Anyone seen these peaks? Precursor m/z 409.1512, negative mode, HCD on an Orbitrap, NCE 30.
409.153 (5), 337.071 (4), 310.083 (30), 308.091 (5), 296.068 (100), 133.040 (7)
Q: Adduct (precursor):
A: [M-H]-
Q: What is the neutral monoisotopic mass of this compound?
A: 410.1590
Q: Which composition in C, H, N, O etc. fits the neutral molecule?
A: C21H22N4O5
Q: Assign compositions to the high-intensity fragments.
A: 310.083 C16H12N3O4-; 296.068 C15H10N3O4-
Q: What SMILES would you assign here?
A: CC(C)(C)NC(=O)Cn1c(=O)n(Cc2ccc3c(c2)OCO3)c(=O)c2ncccc21
